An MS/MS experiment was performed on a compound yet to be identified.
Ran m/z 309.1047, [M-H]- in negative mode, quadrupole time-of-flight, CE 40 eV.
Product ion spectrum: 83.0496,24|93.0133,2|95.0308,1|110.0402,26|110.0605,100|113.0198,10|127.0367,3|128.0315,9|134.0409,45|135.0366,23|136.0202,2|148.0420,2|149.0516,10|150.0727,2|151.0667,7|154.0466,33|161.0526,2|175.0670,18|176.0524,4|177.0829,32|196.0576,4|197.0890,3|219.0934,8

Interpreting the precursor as [M-H]- gives M = 309.1047 + 1.0073, i.e. 310.1120 Da.
45 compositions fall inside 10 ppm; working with C15H16F2N2O3 (-3.0 ppm; RDBE 8).
Fragment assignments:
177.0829 C10H10FN2-, loss of C5H5FO3
154.0466 C8H6F2N-, loss of C7H9NO3
134.0409 C8H5FN-, loss of C7H10FNO3
110.0605 C6H8NO-, loss of C9H7F2NO2
110.0402 C6H5FN-, loss of C9H10FNO3
The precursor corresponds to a C15H16F2N2O3 species with structure O=C(O)C1(C(=O)N2CCN(c3cc(F)ccc3F)CC2)CC1.
